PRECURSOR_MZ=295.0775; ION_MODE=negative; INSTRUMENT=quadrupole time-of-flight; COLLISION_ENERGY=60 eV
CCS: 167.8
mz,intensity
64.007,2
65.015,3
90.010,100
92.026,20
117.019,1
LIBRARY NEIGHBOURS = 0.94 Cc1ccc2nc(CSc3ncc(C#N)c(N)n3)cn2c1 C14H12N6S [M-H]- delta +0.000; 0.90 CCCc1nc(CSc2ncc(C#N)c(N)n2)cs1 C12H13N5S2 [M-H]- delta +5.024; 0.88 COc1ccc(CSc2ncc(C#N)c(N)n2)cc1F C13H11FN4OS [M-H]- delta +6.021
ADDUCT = [M-H]-
NEUTRAL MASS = 296.0844
FORMULA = C14H12N6S
RDBE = 12
GROUPS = nitrile, thioether, pyridine, imidazole, pyrimidine
SMILES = Cc1nc2ccccn2c1CSc1ncc(C#N)c(N)n1
